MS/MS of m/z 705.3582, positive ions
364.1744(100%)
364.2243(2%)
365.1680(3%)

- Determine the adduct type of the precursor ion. [2M+Na]+
- Neutral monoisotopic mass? 341.1852
- Which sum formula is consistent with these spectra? C18H23N5O2
- Fragmentation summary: 364.1744 C18H23N5NaO2+
- Instrument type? Bruker timsTOF Pro 2
- Which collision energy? 20 eV
- Collision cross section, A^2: 287.1
